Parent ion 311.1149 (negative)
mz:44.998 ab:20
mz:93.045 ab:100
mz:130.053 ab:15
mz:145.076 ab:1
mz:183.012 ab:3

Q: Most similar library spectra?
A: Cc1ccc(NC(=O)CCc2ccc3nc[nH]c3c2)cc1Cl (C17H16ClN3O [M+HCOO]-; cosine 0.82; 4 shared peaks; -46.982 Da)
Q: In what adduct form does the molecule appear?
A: [M+HCOO]-
Q: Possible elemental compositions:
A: C15H14N4O (-0.2 ppm), C7H16ClFN8 (-1.3 ppm), C15H22S2 (+1.5 ppm), C12H23FOS2 (-2.8 ppm), C10H14F4N4 (+4.7 ppm); 10 CHNOPSFCl formulas within 5 ppm
Q: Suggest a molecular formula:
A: C15H14N4O
Q: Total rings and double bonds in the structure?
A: 11
Q: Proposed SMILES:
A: Cn1ccc2cc(NC(=O)Nc3cccnc3)ccc21
Q: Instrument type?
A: Orbitrap ID-X
Q: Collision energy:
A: NCE 60
